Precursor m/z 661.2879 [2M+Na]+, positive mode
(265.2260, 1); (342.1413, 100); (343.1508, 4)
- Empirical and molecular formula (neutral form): C17H19F2N3O
- MS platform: Bruker timsTOF Pro 2
- Collision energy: 20 eV
- CCS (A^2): 253.2
